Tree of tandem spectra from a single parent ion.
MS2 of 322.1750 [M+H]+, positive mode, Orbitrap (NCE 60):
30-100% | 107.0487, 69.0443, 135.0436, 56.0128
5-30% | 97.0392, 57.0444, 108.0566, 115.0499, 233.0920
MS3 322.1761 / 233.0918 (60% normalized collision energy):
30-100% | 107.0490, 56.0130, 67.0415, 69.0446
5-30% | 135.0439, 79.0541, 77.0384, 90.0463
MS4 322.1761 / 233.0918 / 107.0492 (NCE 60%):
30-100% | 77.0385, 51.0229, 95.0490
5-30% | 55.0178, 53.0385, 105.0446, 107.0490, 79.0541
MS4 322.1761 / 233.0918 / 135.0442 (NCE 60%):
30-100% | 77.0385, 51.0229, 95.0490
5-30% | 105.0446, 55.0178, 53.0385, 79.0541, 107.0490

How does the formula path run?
C16H24N3O4+, minus C4H11NO gives C12H13N2O3+, minus C5H6N2O2 gives C7H7O+
C16H24N3O4+, minus C4H11NO gives C12H13N2O3+, minus C4H6N2O gives C8H7O2+
Formula:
C16H23N3O4
Assigned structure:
COc1cc(CNC(C)(C)CO)ccc1OCc1nc(C)no1
